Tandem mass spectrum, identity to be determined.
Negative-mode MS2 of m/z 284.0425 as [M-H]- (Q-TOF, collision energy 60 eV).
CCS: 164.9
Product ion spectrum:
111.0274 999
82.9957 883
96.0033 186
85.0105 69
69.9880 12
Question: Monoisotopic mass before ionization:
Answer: 285.0493
Question: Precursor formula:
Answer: C12H14NO3S2-
Question: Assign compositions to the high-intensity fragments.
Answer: 111.0274 C6H7S-, 96.0033 C5H4S-, 82.9957 C4H3S-
Question: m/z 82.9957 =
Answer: C4H3S-
Question: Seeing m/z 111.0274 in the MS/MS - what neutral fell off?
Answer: C6H7NO3S
Question: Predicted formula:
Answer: C12H15NO3S2
Question: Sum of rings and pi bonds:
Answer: 6
Question: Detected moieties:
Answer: carboxylic acid, amide, thioether, thiophene
Question: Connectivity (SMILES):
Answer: CCc1ccsc1C(=O)NC1(C(=O)O)CCSC1
